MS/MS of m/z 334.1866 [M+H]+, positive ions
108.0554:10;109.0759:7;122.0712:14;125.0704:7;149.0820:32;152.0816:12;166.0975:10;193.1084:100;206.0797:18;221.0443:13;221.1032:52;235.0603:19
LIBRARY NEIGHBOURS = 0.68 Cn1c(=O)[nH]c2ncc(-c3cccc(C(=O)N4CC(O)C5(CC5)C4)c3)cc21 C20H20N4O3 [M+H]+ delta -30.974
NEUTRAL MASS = 333.1801
FORMULA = C16H23N5O3
GROUPS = alcohol, imidazole, pyrimidine
SMILES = Cc1cn2c3c(=O)n(CCC(C)C)c(=O)n(C)c3nc2n1CCO
INSTRUMENT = Orbitrap ID-X
COLLISION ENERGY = NCE 60%
